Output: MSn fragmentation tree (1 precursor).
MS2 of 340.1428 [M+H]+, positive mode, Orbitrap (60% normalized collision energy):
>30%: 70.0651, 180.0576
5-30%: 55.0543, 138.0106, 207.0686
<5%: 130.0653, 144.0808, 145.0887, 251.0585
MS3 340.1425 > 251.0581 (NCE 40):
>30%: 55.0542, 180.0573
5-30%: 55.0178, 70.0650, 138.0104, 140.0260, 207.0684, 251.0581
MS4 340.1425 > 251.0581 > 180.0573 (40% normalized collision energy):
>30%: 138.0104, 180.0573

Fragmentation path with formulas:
C16H23ClN3O3+ -(C4H11NO)-> C12H12ClN2O2+ -(C2HNO2)-> C10H11ClN+
FORMULA: C16H22ClN3O3
SMILES: CCC(CO)NC(=O)NC1CCCN(c2ccccc2Cl)C1=O
